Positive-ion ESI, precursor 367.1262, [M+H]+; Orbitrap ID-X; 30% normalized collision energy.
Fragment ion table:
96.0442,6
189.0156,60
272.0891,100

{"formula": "C18H17F3N2O3", "smiles": "c1cc(OC(F)(F)F)ccc1C(=O)N1CCCC(Oc2ccncc2)C1"}
